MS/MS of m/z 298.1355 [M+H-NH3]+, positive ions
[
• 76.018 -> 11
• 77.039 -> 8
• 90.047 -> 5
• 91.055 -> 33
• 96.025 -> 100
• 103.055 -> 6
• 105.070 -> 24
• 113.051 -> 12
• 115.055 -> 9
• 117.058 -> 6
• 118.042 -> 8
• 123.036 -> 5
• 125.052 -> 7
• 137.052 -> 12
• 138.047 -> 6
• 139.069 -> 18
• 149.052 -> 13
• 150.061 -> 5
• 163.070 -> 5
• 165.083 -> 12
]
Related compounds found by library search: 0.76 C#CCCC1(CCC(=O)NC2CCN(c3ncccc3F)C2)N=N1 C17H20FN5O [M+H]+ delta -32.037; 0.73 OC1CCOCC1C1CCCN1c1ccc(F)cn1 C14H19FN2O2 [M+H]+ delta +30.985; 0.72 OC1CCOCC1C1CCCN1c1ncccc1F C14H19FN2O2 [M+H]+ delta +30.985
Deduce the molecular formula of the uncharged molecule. C17H19FN4O
Major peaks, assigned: 165.083 C9H10FN2+; 149.052 C8H6FN2+; 139.069 C7H8FN2+; 137.052 C7H6FN2+; 125.052 C6H6FN2+; 113.051 C5H6FN2+; 96.025 C5H3FN+; 76.018 C5H2N+
Best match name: 2-amino-1-[4-(5-fluoropyridin-2-yl)piperazin-1-yl]-2-phenylethan-1-one
Top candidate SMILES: NC(C(=O)N1CCN(c2ccc(F)cn2)CC1)c1ccccc1
Instrument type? Bruker timsTOF Pro 2
Energy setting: 60 eV
CCS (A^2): 168.8
